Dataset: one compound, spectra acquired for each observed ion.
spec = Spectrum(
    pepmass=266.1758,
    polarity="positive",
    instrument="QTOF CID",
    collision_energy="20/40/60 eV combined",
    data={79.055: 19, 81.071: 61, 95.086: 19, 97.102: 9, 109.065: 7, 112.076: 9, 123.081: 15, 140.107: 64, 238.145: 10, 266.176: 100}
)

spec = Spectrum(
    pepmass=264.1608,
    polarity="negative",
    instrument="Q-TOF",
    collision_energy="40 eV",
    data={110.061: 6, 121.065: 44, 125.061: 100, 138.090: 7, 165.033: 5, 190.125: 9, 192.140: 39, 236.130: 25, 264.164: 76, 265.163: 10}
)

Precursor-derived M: 265.1685 from 266.1758 as [M+H]+; 265.1681 from 264.1608 as [M-H]-.
Question: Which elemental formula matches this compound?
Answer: C15H23NO3
Question: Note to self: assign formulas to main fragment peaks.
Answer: from the [M-H]- precursor, 236.130 C13H18NO3-; 192.140 C12H18NO-; 190.125 C12H16NO-; 125.061 C7H9O2-; 121.065 C8H9O-
Question: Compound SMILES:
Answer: C=CCC1(C(=O)NC2CCC(C(=O)O)CC2)CCC1
Question: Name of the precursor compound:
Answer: 4-[1-(prop-2-en-1-yl)cyclobutaneamido]cyclohexane-1-carboxylic acid
